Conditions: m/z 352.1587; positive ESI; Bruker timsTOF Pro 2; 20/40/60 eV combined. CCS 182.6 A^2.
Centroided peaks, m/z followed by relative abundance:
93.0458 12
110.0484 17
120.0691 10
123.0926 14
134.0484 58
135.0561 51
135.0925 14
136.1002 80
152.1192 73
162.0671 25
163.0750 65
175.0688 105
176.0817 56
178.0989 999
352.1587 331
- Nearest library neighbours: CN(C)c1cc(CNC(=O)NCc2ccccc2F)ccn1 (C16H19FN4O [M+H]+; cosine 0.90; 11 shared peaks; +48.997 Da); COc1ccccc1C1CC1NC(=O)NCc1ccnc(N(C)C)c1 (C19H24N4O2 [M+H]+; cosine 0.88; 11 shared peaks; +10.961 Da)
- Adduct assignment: [M+H]+
- Write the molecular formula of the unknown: C16H19F2N5O2
- Can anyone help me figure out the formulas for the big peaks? 176.0817 C9H10N3O+; 175.0688 C7H9F2N2O+
- In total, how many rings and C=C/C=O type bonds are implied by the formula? 9
- Propose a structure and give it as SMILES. c1ccc(OCC(F)F)nc1NC(=O)NCc1ccnc(N(C)C)c1
